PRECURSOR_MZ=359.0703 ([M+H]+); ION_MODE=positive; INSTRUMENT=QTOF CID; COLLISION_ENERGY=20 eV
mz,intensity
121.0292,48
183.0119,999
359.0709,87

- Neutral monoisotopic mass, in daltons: 358.0623
- Which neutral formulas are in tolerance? C17H14N2O5S (+1.9 ppm), C9H15F5N2O5S (+2.3 ppm), C20H13F3OS (-2.5 ppm), C16H17Cl2FN2O2 (-5.8 ppm); 143 CHNOPSFCl formulas within 10 ppm
- What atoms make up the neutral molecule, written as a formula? C17H14N2O5S
- What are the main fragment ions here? 121.0292 C7H5O2+
- Top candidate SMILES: CS(=O)(=O)c1ccc(-c2nc(-c3ccc4c(c3)OCCO4)no2)cc1
